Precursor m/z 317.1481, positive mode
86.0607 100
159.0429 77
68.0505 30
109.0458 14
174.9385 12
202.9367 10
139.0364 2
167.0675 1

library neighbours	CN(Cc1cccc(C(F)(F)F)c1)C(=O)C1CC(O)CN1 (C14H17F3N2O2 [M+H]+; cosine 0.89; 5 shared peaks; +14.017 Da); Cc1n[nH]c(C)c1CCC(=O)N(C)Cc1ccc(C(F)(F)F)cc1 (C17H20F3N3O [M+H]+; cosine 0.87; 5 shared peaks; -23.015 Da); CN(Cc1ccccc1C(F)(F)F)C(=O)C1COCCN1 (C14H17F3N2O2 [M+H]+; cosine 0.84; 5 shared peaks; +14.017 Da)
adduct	[M+H]+
neutral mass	316.1399
formula	C15H19F3N2O2
precursor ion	C15H20F3N2O2+
fragments	86.0607 C4H8NO+; 68.0505 C4H6N+
smiles	CC(Cc1ccc(C(F)(F)F)cc1)NC(=O)C1CC(O)CN1
instrument	Bruker timsTOF Pro 2
collision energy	60 eV
